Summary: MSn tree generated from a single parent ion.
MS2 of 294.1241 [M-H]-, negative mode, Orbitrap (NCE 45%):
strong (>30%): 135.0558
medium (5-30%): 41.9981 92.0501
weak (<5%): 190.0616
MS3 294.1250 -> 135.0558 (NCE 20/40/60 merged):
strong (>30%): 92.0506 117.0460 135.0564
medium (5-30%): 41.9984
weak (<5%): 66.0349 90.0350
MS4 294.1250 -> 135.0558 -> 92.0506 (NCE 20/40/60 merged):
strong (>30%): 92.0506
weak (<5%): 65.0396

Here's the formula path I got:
C17H16N3O2- -(C10H9NO)-> C7H7N2O- -(CHNO)-> C6H6N-
Molecular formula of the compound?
C17H17N3O2
Suggested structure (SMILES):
NC(=O)c1ccc(NC(=O)C2Cc3ccccc3CN2)cc1
